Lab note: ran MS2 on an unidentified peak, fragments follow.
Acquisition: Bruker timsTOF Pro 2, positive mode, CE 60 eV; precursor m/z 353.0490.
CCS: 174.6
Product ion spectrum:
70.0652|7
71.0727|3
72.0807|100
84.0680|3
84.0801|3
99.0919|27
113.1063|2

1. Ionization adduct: [M+H]+
2. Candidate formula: C13H18Cl2N2O3S
3. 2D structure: CCN1CCN(S(=O)(=O)c2ccc(Cl)c(Cl)c2OC)CC1
4. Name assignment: 1-(3,4-dichloro-2-methoxybenzenesulfonyl)-4-ethylpiperazine
